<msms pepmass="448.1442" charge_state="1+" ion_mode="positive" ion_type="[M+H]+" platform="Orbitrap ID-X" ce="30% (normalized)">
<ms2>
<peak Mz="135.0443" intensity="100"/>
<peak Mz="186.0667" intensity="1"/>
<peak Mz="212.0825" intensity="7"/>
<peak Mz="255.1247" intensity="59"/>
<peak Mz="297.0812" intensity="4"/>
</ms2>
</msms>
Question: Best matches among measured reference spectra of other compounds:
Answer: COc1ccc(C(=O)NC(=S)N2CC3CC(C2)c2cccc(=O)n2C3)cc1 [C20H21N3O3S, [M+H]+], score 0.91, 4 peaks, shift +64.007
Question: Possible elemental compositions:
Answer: C18H24F2N3O6P (-0.3 ppm), C23H21N5O3S (+0.9 ppm), C23H19ClFN7 (-1.2 ppm), C13H27FN5O7PS (+3.7 ppm), C11H22F5N5O8 (-4.3 ppm); 122 CHNOPSFCl formulas within 5 ppm
Question: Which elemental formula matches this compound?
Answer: C23H21N5O3S
Question: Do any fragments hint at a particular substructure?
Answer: 135.0443 = methylenedioxybenzyl or methoxybenzoyl
Question: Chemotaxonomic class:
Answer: Organoheterocyclic compounds > Diazinanes > Piperazines
Question: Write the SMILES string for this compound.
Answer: N1(c2ncnc3c2oc2ccccc23)CCN(C(=S)NCc2ccc3c(c2)OCO3)CC1
Question: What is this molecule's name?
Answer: Amuvatinib
